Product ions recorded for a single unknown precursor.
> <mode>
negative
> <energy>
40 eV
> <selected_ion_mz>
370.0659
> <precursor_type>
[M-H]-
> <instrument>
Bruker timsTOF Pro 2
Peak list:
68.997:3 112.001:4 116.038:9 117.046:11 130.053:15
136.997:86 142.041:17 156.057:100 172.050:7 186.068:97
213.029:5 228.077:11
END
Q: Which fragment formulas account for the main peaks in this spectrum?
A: 228.077 C12H10N3O2-, 186.068 C10H8N3O-, 156.057 C9H6N3-, 142.041 C8H4N3-, 136.997 C3F3N2O-, 130.053 C5H8NO3-, 117.046 C7H5N2-, 116.038 C7H4N2-
Q: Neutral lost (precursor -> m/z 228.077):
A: C3HF3O3
Q: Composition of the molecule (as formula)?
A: C15H12F3N3O5
Q: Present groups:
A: carboxylic acid, amide, benzene ring, morpholine, trifluoromethyl
Q: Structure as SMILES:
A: O=C(O)C1CN(C(=O)c2ccc(-c3noc(C(F)(F)F)n3)cc2)CCO1
